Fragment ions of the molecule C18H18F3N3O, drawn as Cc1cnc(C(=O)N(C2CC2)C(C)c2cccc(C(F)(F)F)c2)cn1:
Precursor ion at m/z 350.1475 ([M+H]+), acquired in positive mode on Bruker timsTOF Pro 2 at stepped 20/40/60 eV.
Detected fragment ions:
    m/z (Th)      rel_int          Ion
     93.0455          164
     94.0525          101      C5H6N2+
     95.0606          999      C5H7N2+
    121.0395           73     C6H5N2O+
    121.0760           81
    123.0558           97     C6H7N2O+
    133.0463          243
    133.0759          151
    135.0911          114
    150.0664          312     C7H8N3O+
    153.0511          149      C9H7F2+
    160.0868          158     C9H10N3+
    173.0573          138      C9H8F3+
    178.0950           76
    228.1000          921   C12H13F3N+
    350.1470          540 C18H19F3N3O+
